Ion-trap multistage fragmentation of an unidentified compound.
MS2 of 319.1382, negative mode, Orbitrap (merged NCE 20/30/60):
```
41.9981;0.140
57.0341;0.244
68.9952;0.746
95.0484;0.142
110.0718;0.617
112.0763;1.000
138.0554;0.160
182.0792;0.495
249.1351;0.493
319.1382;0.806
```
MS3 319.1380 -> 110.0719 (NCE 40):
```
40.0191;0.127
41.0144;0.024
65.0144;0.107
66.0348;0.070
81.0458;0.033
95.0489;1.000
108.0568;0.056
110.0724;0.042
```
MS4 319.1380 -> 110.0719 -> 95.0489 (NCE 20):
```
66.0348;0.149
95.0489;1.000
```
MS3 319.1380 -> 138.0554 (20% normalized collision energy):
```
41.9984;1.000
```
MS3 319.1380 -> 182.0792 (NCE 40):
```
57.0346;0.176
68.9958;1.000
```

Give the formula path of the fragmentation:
C13H18F3N4O2- -(C8H10F3NO2)-> C5H8N3- -(CH3)-> C4H5N3-
C13H18F3N4O2- -(C6H10F3N3)-> C7H8NO2-
What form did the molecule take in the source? [M-H]-
Candidate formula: C13H19F3N4O2
Structure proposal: Cc1cc(NC(=O)N2CCCC(O)(C(F)(F)F)CC2)n(C)n1
